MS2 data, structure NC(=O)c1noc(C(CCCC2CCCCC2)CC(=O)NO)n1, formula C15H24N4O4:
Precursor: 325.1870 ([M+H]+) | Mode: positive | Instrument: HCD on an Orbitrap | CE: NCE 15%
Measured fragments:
mz,intensity,formula
44.0130,6,CH2NO+
147.1166,19,
161.1322,8,C12H17+
179.1429,7,C12H19O+
189.1268,13,
207.1380,10,
231.1498,16,C14H19N2O+
249.1601,100,C14H21N2O2+
292.1660,6,C15H22N3O3+
325.1877,8,C15H25N4O4+
